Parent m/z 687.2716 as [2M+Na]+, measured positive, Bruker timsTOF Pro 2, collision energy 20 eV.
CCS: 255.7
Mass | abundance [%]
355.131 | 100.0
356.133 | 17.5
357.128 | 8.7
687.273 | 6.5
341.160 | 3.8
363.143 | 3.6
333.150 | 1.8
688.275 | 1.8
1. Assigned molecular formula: C14H24N2O5S
